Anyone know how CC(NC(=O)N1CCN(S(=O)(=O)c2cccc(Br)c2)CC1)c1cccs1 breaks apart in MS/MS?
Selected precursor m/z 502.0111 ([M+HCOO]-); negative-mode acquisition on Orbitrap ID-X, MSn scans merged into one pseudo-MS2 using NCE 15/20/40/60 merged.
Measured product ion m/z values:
44.9979:149 78.9187:686 218.9114:86 233.9222:151 302.9795:926 456.0039:999
